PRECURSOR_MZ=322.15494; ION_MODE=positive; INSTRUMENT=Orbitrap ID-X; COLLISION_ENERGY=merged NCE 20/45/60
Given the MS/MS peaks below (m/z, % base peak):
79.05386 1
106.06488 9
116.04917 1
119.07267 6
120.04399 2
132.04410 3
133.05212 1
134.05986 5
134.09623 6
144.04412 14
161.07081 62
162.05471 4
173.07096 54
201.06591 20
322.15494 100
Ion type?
[M+H]+
neutral_monoisotopic_mass:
321.1477
Q: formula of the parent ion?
C19H20N3O2+
What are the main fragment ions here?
201.06591 C11H9N2O2+; 173.07096 C10H9N2O+; 161.07081 C9H9N2O+; 144.04412 C9H6NO+; 134.09623 C9H12N+; 134.05986 C8H8NO+; 119.07267 C8H9N+; 106.06488 C7H8N+
Looking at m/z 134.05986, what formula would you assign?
C8H8NO+
Which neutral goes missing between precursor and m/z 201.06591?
C8H11N
Assigned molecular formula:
C19H19N3O2
What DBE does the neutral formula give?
12
Please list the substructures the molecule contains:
amide; benzene ring; pyrimidine
Assigned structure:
CCc1ccccc1NC(=O)COc1nc(C)nc2ccccc12
